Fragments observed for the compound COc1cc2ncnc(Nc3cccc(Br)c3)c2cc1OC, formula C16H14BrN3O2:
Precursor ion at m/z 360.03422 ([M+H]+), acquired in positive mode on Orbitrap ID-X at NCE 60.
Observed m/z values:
strong (>30%): 344.00290 [C15H11BrN3O2+] 316.00792 [C14H11BrN3O+] 265.08445 [C15H11N3O2+] 264.07674 [C15H10N3O2+]
medium (5-30%): 345.01151 [C15H12BrN3O2+] 314.99987 313.99310 [C14H9BrN3O+] 299.00533 297.99759 [C14H9BrN3+] 285.99764 [C13H9BrN3+] 280.10820 [C16H14N3O2+] 266.09189 [C15H12N3O2+] 250.09735 [C15H12N3O+] 237.08932 236.08171 [C14H10N3O+] 190.06065 [C9H8N3O2+]
